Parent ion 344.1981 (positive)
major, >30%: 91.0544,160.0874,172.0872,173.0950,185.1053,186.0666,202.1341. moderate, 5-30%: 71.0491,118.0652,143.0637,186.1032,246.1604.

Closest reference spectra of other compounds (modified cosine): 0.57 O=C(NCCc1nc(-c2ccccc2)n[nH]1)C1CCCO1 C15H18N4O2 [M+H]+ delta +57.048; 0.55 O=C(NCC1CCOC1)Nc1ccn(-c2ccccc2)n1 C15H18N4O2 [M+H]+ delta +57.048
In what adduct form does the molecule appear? [M+H]+
Candidate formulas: C19H25N3O3 (+3.6 ppm), C14H31FNO5P (-4.6 ppm), C13H26N7O2P (+6.6 ppm), C9H29N9OS2 (-8.2 ppm); 39 CHNOPSFCl formulas within 10 ppm
Neutral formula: C19H25N3O3
Telltale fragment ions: 91.0544 = benzyl/tropylium
What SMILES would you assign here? CCCc1ccc(-c2cc(NC(=O)C3CCCO3)n(CCO)n2)cc1
Instrument: Bruker timsTOF Pro 2
Collision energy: 60 eV
CCS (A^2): 193.0
